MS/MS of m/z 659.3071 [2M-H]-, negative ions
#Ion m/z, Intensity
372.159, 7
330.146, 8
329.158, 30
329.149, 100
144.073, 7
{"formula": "C18H22N2O4", "fragments": "329.149 C18H21N2O4-", "instrument": "Bruker timsTOF Pro 2", "collision_energy": "20 eV", "ccs": "243.9"}
